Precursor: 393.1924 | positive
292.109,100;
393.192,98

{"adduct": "[M+H]+", "formula": "C22H24N4O3", "smiles": "Cc1cccn2c(=O)cc(CNc3ccccc3C(=O)NCC3CCCO3)nc12", "instrument": "Bruker timsTOF Pro 2", "collision_energy": "20 eV", "ccs": "194.8"}
